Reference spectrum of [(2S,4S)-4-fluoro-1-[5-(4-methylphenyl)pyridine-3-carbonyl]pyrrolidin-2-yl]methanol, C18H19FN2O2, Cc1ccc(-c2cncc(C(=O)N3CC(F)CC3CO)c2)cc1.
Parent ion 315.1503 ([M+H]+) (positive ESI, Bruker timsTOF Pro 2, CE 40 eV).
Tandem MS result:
|ProductMz|INTENSITY|
|:---|:---|
|82.065|5|
|102.072|7|
|128.062|7|
|141.070|8|
|143.086|10|
|155.073|10|
|167.073|14|
|168.081|99|
|170.096|29|
|196.076|46|
|198.092|100|
|213.103|4|
|214.087|21|
|295.144|8|
|315.150|29|
Ion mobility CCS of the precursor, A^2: 180.8
